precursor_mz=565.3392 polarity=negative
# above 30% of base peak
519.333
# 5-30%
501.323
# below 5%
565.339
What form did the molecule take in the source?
[M+HCOO]-
Anyone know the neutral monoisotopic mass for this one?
520.3400
Possible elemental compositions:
C29H46F2N4S (-0.2 ppm), C30H48O7 (+1.9 ppm), C26H47F3N4OS (-2.4 ppm), C29H49N2O4P (-3.8 ppm); 51 CHNOPSFCl formulas within 5 ppm
Candidate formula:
C30H48O7
What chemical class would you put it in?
Steroids and steroid derivatives
How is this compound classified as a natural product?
Terpenoids; Triterpenoids; Cucurbitane triterpenoids
SMILES:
OC(C)(C)CCC(=O)C(C)(O)C1C(O)CC2(C)C3CC=C4C(CC(O)C(O)C4(C)C)C3(C)C(=O)CC12C
Which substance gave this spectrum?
Cucurbitacin IIb
Which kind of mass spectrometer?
Orbitrap ID-X
Energy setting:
NCE 15%
